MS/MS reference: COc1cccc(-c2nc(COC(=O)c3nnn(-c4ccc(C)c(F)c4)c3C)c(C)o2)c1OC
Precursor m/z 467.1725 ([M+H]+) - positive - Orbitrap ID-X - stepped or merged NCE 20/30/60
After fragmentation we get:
Peak: 43.0179 / 3
Peak: 104.0494 / 3
Peak: 120.0807 / 5
Peak: 137.0597 / 16
Peak: 149.0471 / 3
Peak: 162.0685 / 4
Peak: 164.0706 / 14
Peak: 232.0968 / 100
